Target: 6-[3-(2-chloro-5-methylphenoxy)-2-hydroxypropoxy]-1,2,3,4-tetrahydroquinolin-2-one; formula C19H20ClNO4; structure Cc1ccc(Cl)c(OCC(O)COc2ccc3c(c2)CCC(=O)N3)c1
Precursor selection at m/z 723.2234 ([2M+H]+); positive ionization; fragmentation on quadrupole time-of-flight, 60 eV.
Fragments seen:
abundant (> 30 %) at m/z 362.116.
less abundant (5–30 %) at m/z 143.028, 162.055, 164.072, 174.093, 176.071, 181.043, 202.086, 220.098.
low abundance (≤ 5 %) at m/z 155.026.
CCS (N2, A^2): 289.6
